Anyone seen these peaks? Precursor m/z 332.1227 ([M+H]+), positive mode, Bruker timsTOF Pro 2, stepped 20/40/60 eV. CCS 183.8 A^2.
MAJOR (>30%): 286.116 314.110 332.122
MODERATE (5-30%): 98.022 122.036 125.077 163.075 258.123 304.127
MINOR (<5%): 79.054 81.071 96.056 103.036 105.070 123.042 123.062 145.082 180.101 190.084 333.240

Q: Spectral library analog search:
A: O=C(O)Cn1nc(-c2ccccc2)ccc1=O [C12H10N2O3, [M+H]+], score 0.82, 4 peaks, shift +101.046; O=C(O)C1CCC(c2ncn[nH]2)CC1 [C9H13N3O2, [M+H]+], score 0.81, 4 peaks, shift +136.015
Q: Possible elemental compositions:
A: C9H20ClF2N7S (-1.0 ppm), C14H16F3N3O3 (+3.2 ppm), C12H18F5N3S (+3.8 ppm); 58 CHNOPSFCl formulas within 10 ppm
Q: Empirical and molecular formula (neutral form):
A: C14H16F3N3O3
Q: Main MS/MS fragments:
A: 314.110 C14H15F3N3O2+; 286.116 C13H15F3N3O+; 98.022 C2H3F3N+
Q: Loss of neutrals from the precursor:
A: H2O (water) to 314.110, CH2O2 (formic acid (or H2O + CO)) to 286.116
Q: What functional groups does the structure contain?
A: carboxylic acid, amide, trifluoromethyl
Q: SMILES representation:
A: FC(F)(F)C(NC(=O)c1cnc(C(=O)O)cn1)C1CCCCC1
Q: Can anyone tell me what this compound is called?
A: 5-[(1-cyclohexyl-2,2,2-trifluoroethyl)carbamoyl]pyrazine-2-carboxylic acid
